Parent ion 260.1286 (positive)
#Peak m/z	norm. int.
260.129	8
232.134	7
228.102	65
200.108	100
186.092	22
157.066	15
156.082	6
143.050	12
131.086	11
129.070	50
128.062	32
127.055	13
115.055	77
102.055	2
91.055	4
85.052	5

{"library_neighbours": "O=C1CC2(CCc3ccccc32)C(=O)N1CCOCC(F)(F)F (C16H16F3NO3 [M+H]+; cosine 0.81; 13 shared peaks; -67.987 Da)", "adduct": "[M+H]+", "formula": "C15H17NO3", "fragments": "228.102 C14H14NO2+, 200.108 C13H14NO+, 129.070 C10H9+, 128.062 C10H8+, 115.055 C9H7+", "smiles": "COCCN1C(=O)CC2(CCc3ccccc32)C1=O", "name": "1'-(2-methoxyethyl)-2,3-dihydrospiro[indene-1,3'-pyrrolidine]-2',5'-dione", "instrument": "Bruker timsTOF Pro 2", "collision_energy": "stepped 20/40/60 eV", "ccs": "156.2"}
